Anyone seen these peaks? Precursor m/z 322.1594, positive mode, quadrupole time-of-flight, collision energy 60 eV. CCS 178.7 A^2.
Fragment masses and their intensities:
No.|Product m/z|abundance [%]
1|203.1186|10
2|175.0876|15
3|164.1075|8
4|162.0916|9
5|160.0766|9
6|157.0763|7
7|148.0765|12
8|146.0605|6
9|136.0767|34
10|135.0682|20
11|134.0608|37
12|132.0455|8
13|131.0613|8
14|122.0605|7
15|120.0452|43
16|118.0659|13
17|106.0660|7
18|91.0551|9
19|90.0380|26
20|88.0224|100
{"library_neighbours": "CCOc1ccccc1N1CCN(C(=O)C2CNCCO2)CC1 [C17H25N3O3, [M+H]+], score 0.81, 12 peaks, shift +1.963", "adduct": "[M+H]+", "candidate_formulas": "C24H19N (+1.2 ppm), C21H20FNO (-2.4 ppm), C15H28ClNO2S (-2.5 ppm), C16H23N3O2S (+3.2 ppm), C10H23ClF3N5O (-6.8 ppm); 33 CHNOPSFCl formulas within 10 ppm", "formula": "C16H23N3O2S", "fragments": "136.0767 C8H10NO+; 134.0608 C8H8NO+; 120.0452 C7H6NO+; 90.0380 C3H8NS+; 88.0224 C3H6NS+", "smiles": "CCOc1ccccc1N1CCN(C(=O)C2CSCN2)CC1"}
